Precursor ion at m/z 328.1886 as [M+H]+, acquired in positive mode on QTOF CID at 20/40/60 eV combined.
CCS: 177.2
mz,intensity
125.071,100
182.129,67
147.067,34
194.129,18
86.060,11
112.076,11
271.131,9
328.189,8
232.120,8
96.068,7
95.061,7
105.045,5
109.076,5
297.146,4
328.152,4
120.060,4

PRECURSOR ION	C16H22N7O+
FORMULA	C16H21N7O
SMILES	Cc1cc(C#N)nc(NCC2OCCN(C)C2c2ccnn2C)n1
